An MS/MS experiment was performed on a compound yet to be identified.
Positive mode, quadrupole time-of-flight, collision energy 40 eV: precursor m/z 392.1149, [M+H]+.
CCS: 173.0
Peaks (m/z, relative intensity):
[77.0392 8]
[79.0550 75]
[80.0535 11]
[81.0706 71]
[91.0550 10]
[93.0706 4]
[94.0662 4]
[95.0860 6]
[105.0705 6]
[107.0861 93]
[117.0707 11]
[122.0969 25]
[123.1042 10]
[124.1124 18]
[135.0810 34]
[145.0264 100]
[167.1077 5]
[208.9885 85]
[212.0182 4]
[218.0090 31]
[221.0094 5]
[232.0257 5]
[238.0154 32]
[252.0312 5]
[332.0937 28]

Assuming [M+H]+, what neutral mass results? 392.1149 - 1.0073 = 391.1076 Da.
Elemental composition C17H20F3NO4S (+2.8 ppm, RDBE 7), picked from 143 formulas within 10 ppm.
Interpreting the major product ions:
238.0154 C8H7F3NO2S+, loss of C9H14O2
208.9885 C7H4F3O2S+, loss of C10H17NO2
145.0264 C7H4F3+, loss of C10H17NO4S
135.0810 C9H11O+, loss of C8H10F3NO3S
81.0706 C6H9+, loss of C11H12F3NO4S
Solution: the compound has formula C17H20F3NO4S and SMILES N1(S(=O)(=O)c2ccccc2C(F)(F)F)C(C(=O)OC)CC2CCCCC21.
